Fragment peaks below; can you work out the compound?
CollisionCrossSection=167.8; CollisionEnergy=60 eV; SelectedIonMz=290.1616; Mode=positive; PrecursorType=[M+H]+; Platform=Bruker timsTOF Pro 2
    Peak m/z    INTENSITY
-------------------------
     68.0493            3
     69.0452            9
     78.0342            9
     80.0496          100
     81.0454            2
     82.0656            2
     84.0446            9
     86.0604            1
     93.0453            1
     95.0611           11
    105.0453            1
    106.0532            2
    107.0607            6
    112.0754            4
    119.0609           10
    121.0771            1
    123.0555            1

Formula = C14H19N5O2
Smiles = C1(c2ncc[nH]2)CC(OC)CN1Cc1nc(C2CC2)no1
